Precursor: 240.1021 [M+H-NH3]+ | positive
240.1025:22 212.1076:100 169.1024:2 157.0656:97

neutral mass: 256.1212
formula: C15H16N2O2
fragments: 212.1076 C14H14NO+, 157.0656 C11H9O+
smiles: NC(=O)C1(NC(=O)c2ccc3c(c2)CCC=C3)CC1
name: N-(1-carbamoylcyclopropyl)-7,8-dihydronaphthalene-2-carboxamide
instrument: Bruker timsTOF Pro 2
collision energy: 20 eV
ccs: 155.2
